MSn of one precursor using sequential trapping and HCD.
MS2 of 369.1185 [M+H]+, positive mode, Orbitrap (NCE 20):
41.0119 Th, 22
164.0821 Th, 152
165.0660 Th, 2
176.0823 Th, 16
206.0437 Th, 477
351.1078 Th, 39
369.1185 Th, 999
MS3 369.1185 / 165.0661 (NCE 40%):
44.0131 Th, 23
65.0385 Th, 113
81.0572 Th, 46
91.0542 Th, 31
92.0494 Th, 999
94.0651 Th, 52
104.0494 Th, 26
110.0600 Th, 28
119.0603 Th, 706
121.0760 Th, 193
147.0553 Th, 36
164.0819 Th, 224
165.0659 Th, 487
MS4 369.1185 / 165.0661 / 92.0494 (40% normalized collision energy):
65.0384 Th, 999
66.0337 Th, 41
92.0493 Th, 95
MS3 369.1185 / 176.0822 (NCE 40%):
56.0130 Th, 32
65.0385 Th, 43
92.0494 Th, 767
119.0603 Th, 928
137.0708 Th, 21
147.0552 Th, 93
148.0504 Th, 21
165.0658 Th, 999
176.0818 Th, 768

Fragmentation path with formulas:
C19H18FN4OS+, minus C10H8FNS gives C9H10N3O+
{"formula": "C19H17FN4OS", "smiles": "O=C(NCCc1csc(-c2ccc(F)cc2)n1)c1cc2c(nn1)CCC2"}
